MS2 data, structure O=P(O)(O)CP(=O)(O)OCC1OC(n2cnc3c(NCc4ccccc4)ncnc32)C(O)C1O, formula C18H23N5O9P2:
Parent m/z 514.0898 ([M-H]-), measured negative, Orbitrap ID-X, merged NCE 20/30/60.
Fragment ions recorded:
78.9589=530 133.0394=148 156.9460=999 192.9904=24 224.0937=256 270.9769=392 496.0768=255 514.0872=648
